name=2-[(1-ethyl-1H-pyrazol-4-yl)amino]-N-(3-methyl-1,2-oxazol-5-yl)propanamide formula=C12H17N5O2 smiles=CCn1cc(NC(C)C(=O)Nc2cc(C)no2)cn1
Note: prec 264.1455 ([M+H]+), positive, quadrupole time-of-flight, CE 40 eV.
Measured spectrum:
69.0452:59[C3H5N2+] 80.0492:113[C5H6N+] 81.0450:73[C4H5N2+] 82.0291:183[C4H4NO+] 83.0607:318[C4H7N2+] 95.0601:65[C5H7N2+] 97.0759:58[C5H9N2+] 99.0556:255[C4H7N2O+] 109.0643:81 109.0764:80[C6H9N2+] 110.0715:727[C5H8N3+] 138.1030:999[C7H12N3+]
